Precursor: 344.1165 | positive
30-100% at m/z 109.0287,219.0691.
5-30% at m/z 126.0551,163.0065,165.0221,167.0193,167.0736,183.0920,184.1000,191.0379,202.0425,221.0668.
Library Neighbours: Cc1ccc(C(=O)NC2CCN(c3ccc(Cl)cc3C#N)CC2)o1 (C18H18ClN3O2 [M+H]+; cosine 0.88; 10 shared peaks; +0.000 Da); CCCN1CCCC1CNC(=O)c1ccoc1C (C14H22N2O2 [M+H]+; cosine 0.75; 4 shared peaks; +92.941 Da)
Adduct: [M+H]+
Neutral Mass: 343.1088
Formula: C18H18ClN3O2
Fragments: 219.0691 C12H12ClN2+, 184.1000 C12H12N2+, 167.0736 C12H9N+, 165.0221 C8H6ClN2+, 109.0287 C6H5O2+
Groups: amide, aniline nitrogen, nitrile, benzene ring, piperidine, furan, aryl chloride
Smiles: Cc1ccoc1C(=O)NC1CCN(c2ccc(Cl)cc2C#N)CC1
Instrument: Bruker timsTOF Pro 2
Collision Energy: 40 eV
Ccs: 179.5
